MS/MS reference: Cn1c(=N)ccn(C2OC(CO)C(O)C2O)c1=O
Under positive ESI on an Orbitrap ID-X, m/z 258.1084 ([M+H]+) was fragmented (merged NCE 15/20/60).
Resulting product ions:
- 30-100%: 126.066 [C5H8N3O+]
- 5-30%: 109.039 [C5H5N2O+]
- 0-5%: 95.024 [C4H3N2O+]
